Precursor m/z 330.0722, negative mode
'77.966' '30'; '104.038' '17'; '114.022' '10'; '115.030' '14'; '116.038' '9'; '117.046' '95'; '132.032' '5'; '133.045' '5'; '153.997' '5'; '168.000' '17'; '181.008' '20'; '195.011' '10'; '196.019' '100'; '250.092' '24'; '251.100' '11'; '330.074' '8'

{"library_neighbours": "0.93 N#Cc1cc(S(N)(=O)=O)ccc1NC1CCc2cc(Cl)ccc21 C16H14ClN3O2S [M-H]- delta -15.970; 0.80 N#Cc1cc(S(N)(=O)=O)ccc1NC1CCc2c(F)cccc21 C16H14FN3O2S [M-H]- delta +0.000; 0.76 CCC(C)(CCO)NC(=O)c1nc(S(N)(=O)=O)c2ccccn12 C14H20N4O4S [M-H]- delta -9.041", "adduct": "[M-H]-", "formula": "C16H14FN3O2S", "fragments": "250.092 C16H11FN2-; 181.008 C7H5N2O2S-; 168.000 C6H4N2O2S-; 117.046 C7H5N2-; 77.966 NO2S-", "smiles": "N#Cc1cc(S(N)(=O)=O)ccc1NC1CCc2ccc(F)cc21", "instrument": "Bruker timsTOF Pro 2", "collision_energy": "40 eV", "ccs": "178.7"}
